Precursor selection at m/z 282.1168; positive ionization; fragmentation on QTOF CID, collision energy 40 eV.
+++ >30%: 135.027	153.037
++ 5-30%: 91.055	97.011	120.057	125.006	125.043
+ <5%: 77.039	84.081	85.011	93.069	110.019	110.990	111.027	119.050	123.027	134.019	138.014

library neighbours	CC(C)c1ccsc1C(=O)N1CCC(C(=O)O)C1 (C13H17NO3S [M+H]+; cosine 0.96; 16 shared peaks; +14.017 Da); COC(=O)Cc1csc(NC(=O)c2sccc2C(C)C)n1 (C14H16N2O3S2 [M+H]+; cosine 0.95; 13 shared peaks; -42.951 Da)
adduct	[M+H]+
formula	C14H19NO3S
precursor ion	C14H20NO3S+
fragments	153.037 C8H9OS+; 135.027 C8H7S+; 125.043 C7H9S+; 111.027 C6H7S+
groups	carboxylic acid; amide; piperidine; thiophene
smiles	CC(C)c1ccsc1C(=O)N1CCCC(C(=O)O)C1
name	1-[3-(propan-2-yl)thiophene-2-carbonyl]piperidine-3-carboxylic acid
